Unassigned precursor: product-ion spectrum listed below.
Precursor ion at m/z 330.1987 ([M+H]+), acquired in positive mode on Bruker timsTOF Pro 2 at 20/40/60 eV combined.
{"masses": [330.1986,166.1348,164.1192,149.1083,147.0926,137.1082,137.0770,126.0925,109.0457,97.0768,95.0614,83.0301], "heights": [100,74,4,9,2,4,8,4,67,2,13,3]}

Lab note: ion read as [M+H]+, so M = 330.1987 - 1.0073 = 329.1914 Da.
Formula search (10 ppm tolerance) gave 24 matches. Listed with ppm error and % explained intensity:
C16H25F2N3O2 -0.2 ppm, 100%
C11H23N9O3 -2.9 ppm, 59%
C19H24FN3O +3.3 ppm, 100%
C16H28FN3OS -7.0 ppm, 100%
C12H21F2N9 +8.0 ppm, 98%
Coverage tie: C19H24FN3O and C16H25F2N3O2. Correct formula C19H24FN3O, mass error +3.3 ppm, RDBE 9.
Which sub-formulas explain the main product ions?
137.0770 C9H10F+, loss of C10H15N3O
126.0925 C7H12NO+, loss of C12H13FN2
109.0457 C7H6F+, loss of C12H19N3O; fluorobenzyl
Structural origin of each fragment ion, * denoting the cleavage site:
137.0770 *C(C)Cc1cccc(F)c1
126.0925 *C1CCN(C(=O)C(*)C)C1
109.0457 *Cc1cccc(F)c1
Correct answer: CC(Cc1cccc(F)c1)C(=O)N1CCC(Cc2cnn(C)c2)C1 with formula C19H24FN3O
